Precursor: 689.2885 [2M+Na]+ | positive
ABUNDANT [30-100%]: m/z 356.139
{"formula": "C17H20FN3O3", "precursor_ion": "C34H40F2N6NaO6+", "fragments": "356.139 C17H20FN3NaO3+", "instrument": "Bruker timsTOF Pro 2", "collision_energy": "40 eV", "ccs": "249.3"}
